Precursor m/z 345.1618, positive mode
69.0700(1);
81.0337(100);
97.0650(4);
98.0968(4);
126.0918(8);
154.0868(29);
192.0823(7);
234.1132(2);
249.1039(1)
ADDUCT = [M+H]+
FORMULA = C19H21FN2O3
SMILES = O=C(NCC(=O)N(Cc1ccco1)c1ccc(F)cc1)C1CCCC1
INSTRUMENT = Bruker timsTOF Pro 2
COLLISION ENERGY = 20 eV
CCS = 183.5
